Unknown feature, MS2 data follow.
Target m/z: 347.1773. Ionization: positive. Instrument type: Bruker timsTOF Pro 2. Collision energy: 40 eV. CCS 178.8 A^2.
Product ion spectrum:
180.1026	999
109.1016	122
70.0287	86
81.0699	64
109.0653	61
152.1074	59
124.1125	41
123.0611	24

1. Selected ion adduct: [M+H]+
2. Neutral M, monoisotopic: 346.1693
3. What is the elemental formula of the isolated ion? C19H24FN2O3+
4. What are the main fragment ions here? 152.1074 C9H14NO+, 124.1125 C8H14N+, 109.0653 C7H9O+, 81.0699 C6H9+, 70.0287 C3H4NO+
5. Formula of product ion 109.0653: C7H9O+
6. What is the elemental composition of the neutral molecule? C19H23FN2O3
7. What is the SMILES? c1cc(F)cc(CCNC(=O)C(C)N2C(=O)C3CCCCC3C2=O)c1
